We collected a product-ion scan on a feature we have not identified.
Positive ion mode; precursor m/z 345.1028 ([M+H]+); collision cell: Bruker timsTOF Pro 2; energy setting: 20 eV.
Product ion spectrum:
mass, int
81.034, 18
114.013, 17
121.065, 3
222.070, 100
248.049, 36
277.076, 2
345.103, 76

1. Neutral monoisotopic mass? 344.0943
2. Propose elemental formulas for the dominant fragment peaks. 248.049 C11H10N3O2S+, 222.070 C10H12N3OS+, 114.013 C3H4N3S+, 81.034 C5H5O+
3. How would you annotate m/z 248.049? C11H10N3O2S+
4. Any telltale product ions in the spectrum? 121.065 = methoxybenzyl
5. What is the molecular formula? C16H16N4O3S
6. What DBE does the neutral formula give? 11
7. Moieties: methoxy; urea; benzene ring; furan
8. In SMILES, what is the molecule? COc1ccc(Cc2nnc(NC(=O)NCc3ccco3)s2)cc1
